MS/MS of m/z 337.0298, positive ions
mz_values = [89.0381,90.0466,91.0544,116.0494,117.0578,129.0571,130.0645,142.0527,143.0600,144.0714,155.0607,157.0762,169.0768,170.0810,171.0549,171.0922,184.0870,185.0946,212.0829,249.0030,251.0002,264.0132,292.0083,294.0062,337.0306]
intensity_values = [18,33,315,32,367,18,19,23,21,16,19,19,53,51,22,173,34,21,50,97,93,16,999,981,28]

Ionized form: [M+H]+
Based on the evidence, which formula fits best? C13H13BrN4O2
Assigned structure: CC(Nc1cccc(Oc2ncc(Br)cn2)c1)C(N)=O
Instrument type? Bruker timsTOF Pro 2
Energy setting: stepped 20/40/60 eV
CCS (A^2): 167.8
